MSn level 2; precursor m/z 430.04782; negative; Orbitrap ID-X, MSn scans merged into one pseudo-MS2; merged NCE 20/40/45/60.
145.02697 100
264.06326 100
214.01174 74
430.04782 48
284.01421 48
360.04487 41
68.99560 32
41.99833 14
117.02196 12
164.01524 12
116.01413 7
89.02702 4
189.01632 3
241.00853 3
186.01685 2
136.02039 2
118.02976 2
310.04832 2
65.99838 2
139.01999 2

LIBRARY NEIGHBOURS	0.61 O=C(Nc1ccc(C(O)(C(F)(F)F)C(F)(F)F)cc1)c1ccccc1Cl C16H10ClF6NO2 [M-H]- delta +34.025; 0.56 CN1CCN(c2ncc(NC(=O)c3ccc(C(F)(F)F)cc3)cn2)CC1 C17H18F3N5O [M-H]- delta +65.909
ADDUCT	[M-H]-
NEUTRAL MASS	431.0568
FORMULA	C17H10F9NO2
FRAGMENTS	214.01174 C9H3F3NO2-, 145.02697 C7H4F3-, 117.02196 C7H3NO-, 68.99560 CF3-, 41.99833 CNO-
DIAGNOSTIC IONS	41.99833 = cyanate
RDBE	9
GROUPS	amide; alcohol; benzene ring; trifluoromethyl
SMILES	c1cc(NC(=O)c2ccc(C(F)(F)F)cc2)ccc1C(O)(C(F)(F)F)C(F)(F)F
